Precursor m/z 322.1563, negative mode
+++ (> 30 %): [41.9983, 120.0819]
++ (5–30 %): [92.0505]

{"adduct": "[M-H]-", "formula": "C19H21N3O2", "fragments": "120.0819 C8H10N-; 92.0505 C6H6N-; 41.9983 CNO-", "groups": "lactam, urea, benzene ring", "smiles": "Cc1cc(C)cc(NC(=O)NC2CCN(c3ccccc3)C2=O)c1", "name": "1-(3,5-DIMETHYLPHENYL)-3-(2-OXO-1-PHENYLPYRROLIDIN-3-YL)UREA", "instrument": "Orbitrap ID-X", "collision_energy": "NCE 60"}
